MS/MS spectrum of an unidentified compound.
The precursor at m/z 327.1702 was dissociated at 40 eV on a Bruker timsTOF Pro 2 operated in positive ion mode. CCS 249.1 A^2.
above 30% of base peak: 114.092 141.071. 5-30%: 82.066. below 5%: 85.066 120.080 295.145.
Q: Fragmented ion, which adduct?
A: [M+H]+
Q: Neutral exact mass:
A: 326.1630
Q: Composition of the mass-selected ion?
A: C19H23N2O3+
Q: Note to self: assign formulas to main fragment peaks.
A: 141.071 C11H9+, 114.092 C6H12NO+, 85.066 C5H9O+, 82.066 C5H8N+
Q: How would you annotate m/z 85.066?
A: C5H9O+
Q: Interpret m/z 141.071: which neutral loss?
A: C8H14N2O3
Q: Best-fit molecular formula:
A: C19H22N2O3
Q: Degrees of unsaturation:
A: 10
Q: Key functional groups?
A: amide; methoxy; benzene ring; pyrrolidine
Q: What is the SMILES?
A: COCC1(C(N)=O)CCCN1C(=O)Cc1cccc2ccccc12
